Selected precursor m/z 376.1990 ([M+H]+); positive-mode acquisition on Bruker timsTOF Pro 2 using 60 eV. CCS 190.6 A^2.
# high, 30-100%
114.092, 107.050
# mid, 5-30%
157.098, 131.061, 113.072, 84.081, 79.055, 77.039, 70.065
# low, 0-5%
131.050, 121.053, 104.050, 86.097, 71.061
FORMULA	C18H25N5O4
FRAGMENTS	157.098 C7H13N2O2+; 131.061 C8H7N2+; 114.092 C6H12NO+; 107.050 C7H7O+; 84.081 C5H10N+; 79.055 C6H7+; 77.039 C6H5+; 70.065 C4H8N+
GROUPS	methoxy; tertiary amine; urea; benzene ring; morpholine
SMILES	COc1ccccc1C(NC(=O)NCCN1CCOCC1)c1noc(C)n1
